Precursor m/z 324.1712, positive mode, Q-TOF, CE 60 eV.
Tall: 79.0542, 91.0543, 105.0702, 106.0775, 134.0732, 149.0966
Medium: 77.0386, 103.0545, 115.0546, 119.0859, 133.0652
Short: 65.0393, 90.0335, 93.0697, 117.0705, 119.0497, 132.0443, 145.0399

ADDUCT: [M+H]+
FORMULA: C19H21N3O2
NAME: 2-{[(4-methoxy-3,5-dimethylphenyl)methyl](methyl)amino}-3,4-dihydroquinazolin-4-one
SMILES: c1cccc2c(=O)[nH]c(N(C)Cc3cc(C)c(OC)c(C)c3)nc12
